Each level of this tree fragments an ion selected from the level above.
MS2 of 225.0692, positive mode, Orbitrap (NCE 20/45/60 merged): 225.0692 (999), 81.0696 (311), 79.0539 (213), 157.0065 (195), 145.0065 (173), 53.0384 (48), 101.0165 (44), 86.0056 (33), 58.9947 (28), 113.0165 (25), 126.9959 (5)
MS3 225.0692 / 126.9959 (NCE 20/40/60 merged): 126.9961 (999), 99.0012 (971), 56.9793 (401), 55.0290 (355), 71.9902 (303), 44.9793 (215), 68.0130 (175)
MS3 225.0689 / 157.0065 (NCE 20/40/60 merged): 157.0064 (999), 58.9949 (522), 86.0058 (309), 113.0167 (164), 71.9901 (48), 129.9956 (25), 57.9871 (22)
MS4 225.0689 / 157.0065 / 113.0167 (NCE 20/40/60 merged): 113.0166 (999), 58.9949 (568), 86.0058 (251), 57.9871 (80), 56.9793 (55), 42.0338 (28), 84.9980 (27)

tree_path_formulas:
C10H13N2O2S+, minus C6H10O gives C4H3N2OS+
C10H13N2O2S+, minus C5H8 gives C5H5N2O2S+, minus CO2 gives C4H5N2S+
Ion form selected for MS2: [M+H]+. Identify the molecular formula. C10H12N2O2S. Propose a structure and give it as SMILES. C1CC2CC1CN2c1ncc(C(=O)O)s1.
